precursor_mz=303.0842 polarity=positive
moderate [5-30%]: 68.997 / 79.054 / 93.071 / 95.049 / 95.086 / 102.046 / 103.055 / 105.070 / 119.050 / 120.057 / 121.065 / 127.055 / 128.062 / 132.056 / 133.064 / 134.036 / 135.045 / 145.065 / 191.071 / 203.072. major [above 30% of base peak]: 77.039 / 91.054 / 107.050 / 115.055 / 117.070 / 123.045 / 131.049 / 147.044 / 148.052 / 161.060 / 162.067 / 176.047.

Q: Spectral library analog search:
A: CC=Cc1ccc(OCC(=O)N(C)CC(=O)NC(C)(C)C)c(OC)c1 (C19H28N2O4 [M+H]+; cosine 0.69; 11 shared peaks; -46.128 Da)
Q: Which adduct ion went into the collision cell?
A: [M+H]+
Q: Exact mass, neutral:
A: 302.0766
Q: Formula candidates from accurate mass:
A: C9H19O9P (+0.8 ppm), C14H13F3O4 (+1.1 ppm), C10H12F2N6OS (+2.6 ppm), C10H7FN10O (-6.3 ppm), C12H10F4N4O (-7.1 ppm); 60 CHNOPSFCl formulas within 10 ppm
Q: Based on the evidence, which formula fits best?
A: C14H13F3O4
Q: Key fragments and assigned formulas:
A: 176.047 C10H8O3+, 162.067 C10H10O2+, 161.060 C10H9O2+, 148.052 C9H8O2+, 147.044 C9H7O2+, 131.049 C9H7O+, 117.070 C9H9+, 77.039 C6H5+
Q: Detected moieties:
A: alcohol, benzene ring, trifluoromethyl
Q: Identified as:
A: 4-ethyl-7-(3,3,3-trifluoro-2-hydroxypropoxy)-2H-chromen-2-one
Q: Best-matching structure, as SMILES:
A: CCc1cc(=O)oc2cc(OCC(O)C(F)(F)F)ccc12
Q: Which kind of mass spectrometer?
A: Bruker timsTOF Pro 2
Q: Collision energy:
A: 60 eV
Q: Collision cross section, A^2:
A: 164.9
